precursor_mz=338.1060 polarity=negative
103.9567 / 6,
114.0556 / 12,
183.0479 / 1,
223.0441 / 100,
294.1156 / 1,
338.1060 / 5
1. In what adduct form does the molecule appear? [M-H]-
2. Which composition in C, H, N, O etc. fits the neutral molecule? C16H21NO5S
3. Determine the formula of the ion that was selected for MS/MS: C16H20NO5S-
4. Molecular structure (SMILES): O=C(O)C1CCCN1C(=O)CS(=O)(=O)CCCc1ccccc1
5. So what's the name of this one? 1-[2-(3-phenylpropanesulfonyl)acetyl]pyrrolidine-2-carboxylic acid
6. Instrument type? Bruker timsTOF Pro 2
7. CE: 20/40/60 eV combined
8. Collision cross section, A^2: 188.4
